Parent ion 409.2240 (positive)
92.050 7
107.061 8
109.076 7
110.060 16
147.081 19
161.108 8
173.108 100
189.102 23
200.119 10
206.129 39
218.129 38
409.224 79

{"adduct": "[M+H]+", "neutral_mass": "408.2161", "candidate_formulas": "C23H28N4O3 (+1.4 ppm), C11H28F4N10S (+2.9 ppm), C15H32F4N4O2S (-3.6 ppm), C21H25FN8 (-4.6 ppm), C20H38ClO4P (-7.1 ppm); 75 CHNOPSFCl formulas within 10 ppm", "formula": "C23H28N4O3", "precursor_ion": "C23H29N4O3+", "fragments": "218.129 C12H16N3O+, 206.129 C11H16N3O+, 189.102 C11H13N2O+, 173.108 C11H13N2+, 147.081 C10H11O+", "rdbe": "12", "smiles": "COc1ccc2c(c1)C(C(=O)NCc1cccnc1N1CCC(C(N)=O)CC1)CC2", "instrument": "Bruker timsTOF Pro 2", "collision_energy": "stepped 20/40/60 eV", "ccs": "198.2"}
